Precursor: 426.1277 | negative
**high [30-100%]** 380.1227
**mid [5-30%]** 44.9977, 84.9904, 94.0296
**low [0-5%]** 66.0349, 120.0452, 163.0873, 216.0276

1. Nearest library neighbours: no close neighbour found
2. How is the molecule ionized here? [M+HCOO]-
3. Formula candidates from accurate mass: C9H25Cl2N7O5 (+0.2 ppm), C18H18F3N3O3 (-1.4 ppm), C11H24ClN9S2 (+2.7 ppm), C21H20FN3OS (-4.2 ppm), C12H23ClF3N3O5 (+4.4 ppm); 62 CHNOPSFCl formulas within 5 ppm
4. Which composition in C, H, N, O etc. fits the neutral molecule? C18H18F3N3O3
5. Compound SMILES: O=C(NCc1ccc(OC(F)(F)F)cc1)c1cncc(N2CCOCC2)c1
6. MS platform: Orbitrap ID-X, MSn scans merged into one pseudo-MS2
7. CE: merged NCE 15/20/40/60
